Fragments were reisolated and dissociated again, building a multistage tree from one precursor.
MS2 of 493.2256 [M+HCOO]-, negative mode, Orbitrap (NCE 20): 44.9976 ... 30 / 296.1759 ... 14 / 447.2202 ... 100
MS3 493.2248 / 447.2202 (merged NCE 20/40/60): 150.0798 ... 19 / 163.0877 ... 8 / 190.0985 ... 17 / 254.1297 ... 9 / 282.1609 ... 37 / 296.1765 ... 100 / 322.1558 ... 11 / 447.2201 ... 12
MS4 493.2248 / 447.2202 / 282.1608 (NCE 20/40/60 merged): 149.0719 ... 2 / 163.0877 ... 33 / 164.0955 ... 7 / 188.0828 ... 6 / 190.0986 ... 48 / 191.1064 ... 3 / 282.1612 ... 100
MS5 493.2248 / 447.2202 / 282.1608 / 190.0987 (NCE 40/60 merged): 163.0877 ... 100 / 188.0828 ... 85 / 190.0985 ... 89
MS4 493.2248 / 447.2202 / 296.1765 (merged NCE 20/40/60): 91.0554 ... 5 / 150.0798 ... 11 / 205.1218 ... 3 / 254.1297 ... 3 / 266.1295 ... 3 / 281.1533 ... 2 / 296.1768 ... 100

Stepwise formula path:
C27H30FN4O4-, minus CH2O2 gives C26H28FN4O2-, minus C9H8FNO gives C17H20N3O-, minus C7H8 gives C10H12N3O-
C27H30FN4O4-, minus CH2O2 gives C26H28FN4O2-, minus C8H6FNO gives C18H22N3O-
Formula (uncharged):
C26H29FN4O2
Annotation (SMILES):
O=c1c2c(nc(C(C)C)n1CC(=O)NCc1ccc(F)cc1)CN(Cc1ccccc1)CC2
